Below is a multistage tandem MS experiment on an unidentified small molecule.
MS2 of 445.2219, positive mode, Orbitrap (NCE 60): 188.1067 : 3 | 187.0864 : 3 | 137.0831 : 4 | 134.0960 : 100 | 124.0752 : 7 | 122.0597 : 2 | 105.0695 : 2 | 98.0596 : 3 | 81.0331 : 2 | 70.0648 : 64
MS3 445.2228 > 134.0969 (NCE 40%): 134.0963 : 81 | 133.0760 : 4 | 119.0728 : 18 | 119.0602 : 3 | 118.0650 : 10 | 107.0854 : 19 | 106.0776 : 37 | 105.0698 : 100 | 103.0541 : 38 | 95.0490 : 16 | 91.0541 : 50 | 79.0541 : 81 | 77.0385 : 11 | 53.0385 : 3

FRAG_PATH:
C26H29N4O3+ -(C17H17N3O3)-> C9H12N+
Adduct: [M+H]+
Formula: C26H28N4O3
Name: 1-(3,4-DIMETHYLPHENYL)-4-{2-[3-(4-METHYLPHENYL)-1,2,4-OXADIAZOL-5-YL]PYRROLIDINE-1-CARBONYL}PYRROLIDIN-2-ONE
Smiles: Cc1ccc(-c2noc(C3CCCN3C(=O)C3CC(=O)N(c4ccc(C)c(C)c4)C3)n2)cc1
